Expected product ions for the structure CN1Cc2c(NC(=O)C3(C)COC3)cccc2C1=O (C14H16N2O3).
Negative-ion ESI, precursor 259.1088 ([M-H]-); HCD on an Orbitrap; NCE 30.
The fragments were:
55.0184:100[C3H3O-] 173.0713:30[C10H9N2O-] 199.0870:11[C12H11N2O-] 229.0975:45[C13H13N2O2-] 259.1081:33[C14H15N2O3-]
